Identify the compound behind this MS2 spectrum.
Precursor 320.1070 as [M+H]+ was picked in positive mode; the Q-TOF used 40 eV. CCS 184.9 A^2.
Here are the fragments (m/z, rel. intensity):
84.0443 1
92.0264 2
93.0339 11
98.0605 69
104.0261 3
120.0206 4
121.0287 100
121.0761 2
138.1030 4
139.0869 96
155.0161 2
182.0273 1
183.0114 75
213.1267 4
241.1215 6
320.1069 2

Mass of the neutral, [M+H]+ basis: 320.1070 - 1.0073 = 319.0997 Da
Accurate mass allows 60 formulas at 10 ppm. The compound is C15H17N3O3S (+2.1 ppm, 9 rings plus double bonds).
Fragment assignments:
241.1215 C14H15N3O+, loss of CH3O2S
183.0114 C8H7O3S+, loss of C7H11N3
138.1030 C7H12N3+, loss of C8H6O3S
Product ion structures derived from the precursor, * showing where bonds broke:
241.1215 *c1ccc(C(=O)Nc2cc(CC)nc(C)n2)cc1
183.0114 *C(=O)c1ccc(S(C)(=O)=O)cc1
138.1030 *Nc1cc(CC)nc(C)n1
Result: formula C15H17N3O3S, SMILES CCc1cc(NC(=O)c2ccc(S(C)(=O)=O)cc2)nc(C)n1
